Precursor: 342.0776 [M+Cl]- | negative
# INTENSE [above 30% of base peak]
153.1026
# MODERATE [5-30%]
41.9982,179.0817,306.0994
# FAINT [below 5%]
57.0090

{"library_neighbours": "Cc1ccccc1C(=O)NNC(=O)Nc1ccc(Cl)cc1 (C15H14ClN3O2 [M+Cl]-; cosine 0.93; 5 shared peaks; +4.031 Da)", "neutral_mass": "307.1088", "formula": "C15H18ClN3O2", "class": "N-phenylureas", "groups": "amide; urea; benzene ring; aryl chloride", "smiles": "O=C(NNC(=O)C1C2CCCCC21)Nc1ccc(Cl)cc1", "instrument": "Orbitrap ID-X, MSn scans merged into one pseudo-MS2", "collision_energy": "stepped or merged NCE 15/20/40/60"}
